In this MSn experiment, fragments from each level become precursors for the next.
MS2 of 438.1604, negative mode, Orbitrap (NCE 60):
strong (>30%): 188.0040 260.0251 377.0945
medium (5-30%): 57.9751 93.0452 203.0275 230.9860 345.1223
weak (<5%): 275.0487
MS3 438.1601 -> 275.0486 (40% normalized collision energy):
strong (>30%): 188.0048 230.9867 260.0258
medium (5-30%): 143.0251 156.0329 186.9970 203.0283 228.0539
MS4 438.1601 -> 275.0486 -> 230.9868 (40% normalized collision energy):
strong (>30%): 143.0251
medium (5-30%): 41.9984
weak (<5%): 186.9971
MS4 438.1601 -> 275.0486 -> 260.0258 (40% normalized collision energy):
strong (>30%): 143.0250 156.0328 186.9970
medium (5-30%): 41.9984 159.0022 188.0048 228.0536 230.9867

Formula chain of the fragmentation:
C22H24N5O3S- -(C9H13N3)-> C13H11N2O3S- -(C3H8)-> C10H3N2O3S-
C22H24N5O3S- -(C9H13N3)-> C13H11N2O3S- -(CH3)-> C12H8N2O3S-
Adduct: [M-H]-
Formula: C22H25N5O3S
Name: ETHYL 5-METHOXY-3-{[4-(PYRIDIN-2-YL)PIPERAZINE-1-CARBOTHIOYL]AMINO}-1H-INDOLE-2-CARBOXYLATE
Smiles: CCOC(=O)c1[nH]c2ccc(OC)cc2c1NC(=S)N1CCN(c2ccccn2)CC1
